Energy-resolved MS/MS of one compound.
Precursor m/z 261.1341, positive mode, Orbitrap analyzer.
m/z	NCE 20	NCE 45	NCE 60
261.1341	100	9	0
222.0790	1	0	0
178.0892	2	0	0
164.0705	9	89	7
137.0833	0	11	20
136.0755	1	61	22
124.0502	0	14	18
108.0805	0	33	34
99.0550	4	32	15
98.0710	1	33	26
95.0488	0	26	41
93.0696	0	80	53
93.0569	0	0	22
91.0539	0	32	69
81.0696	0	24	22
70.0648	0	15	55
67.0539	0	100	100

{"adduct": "[M+H]+", "fragments": "164.0705 C9H10NO2+, 137.0833 C8H11NO+, 136.0755 C8H10NO+, 124.0502 C5H6N3O+, 108.0805 C7H10N+, 98.0710 C4H8N3+, 93.0569 C6H7N+", "formula": "C13H16N4O2", "name": "2-hydroxy-N-(1-methyl-1H-pyrazol-5-yl)-6-(propan-2-yl)pyridine-4-carboxamide", "smiles": "CC(C)c1cc(C(=O)Nc2ccnn2C)cc(=O)[nH]1"}
